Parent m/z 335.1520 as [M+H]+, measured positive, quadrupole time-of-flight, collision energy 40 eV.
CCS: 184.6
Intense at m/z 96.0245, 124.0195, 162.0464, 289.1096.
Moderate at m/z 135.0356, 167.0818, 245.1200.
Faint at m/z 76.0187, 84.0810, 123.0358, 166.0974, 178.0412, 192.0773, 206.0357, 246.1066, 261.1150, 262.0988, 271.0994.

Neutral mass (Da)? 334.1441. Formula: C16H19FN4O3. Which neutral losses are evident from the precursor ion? C2H6O (ethanol) to 289.1096. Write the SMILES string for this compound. CCCCc1nc(NC(=O)c2cncc(F)c2)c(C(=O)OCC)[nH]1.
